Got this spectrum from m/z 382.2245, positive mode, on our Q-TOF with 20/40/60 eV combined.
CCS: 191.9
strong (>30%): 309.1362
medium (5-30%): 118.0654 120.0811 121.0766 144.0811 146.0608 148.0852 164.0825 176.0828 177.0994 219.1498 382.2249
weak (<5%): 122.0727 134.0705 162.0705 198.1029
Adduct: [M+H]+
Possible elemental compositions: C13H29ClFN9O (+1.2 ppm), C21H27N5O2 (+2.0 ppm), C19H32N3O3P (-2.4 ppm), C18H33F2NO3S (+6.0 ppm), C14H32FN7S2 (+7.2 ppm); 36 CHNOPSFCl formulas within 10 ppm
Molecular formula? C21H27N5O2
What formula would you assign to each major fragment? 309.1362 C17H17N4O2+; 219.1498 C13H19N2O+; 146.0608 C9H8NO+; 144.0811 C10H10N+; 118.0654 C8H8N+
Tentative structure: Cc1ccc(NCc2cc(-c3cnn(C)c3C)no2)cc1C(=O)N(C)C(C)C
Name: 5-({[3-(1,5-dimethyl-1H-pyrazol-4-yl)-1,2-oxazol-5-yl]methyl}amino)-N,2-dimethyl-N-(propan-2-yl)benzamide
